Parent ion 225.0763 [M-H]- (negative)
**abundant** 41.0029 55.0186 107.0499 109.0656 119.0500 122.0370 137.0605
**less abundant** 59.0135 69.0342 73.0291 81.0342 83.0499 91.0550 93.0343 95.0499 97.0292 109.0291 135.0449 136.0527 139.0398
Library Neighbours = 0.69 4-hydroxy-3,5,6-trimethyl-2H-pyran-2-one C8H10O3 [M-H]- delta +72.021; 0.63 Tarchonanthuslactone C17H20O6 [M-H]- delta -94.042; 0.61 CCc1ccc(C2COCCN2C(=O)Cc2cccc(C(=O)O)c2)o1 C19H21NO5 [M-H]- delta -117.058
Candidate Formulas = C6H15ClN4O3 (+1.4 ppm), C9H16F2O2S (-1.5 ppm), C11H14O5 (-2.4 ppm), C7H10F4N4 (-2.6 ppm), C12H15FOS (+3.6 ppm)
Formula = C11H14O5
Fragments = 119.0500 C8H7O-, 55.0186 C3H3O-, 41.0029 C2HO-
Class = Pyranones and derivatives
Smiles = Cc1c(O)c2c(oc1=O)C(C)(O)C(C)OC2
Instrument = Orbitrap ID-X
Collision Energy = NCE 60%
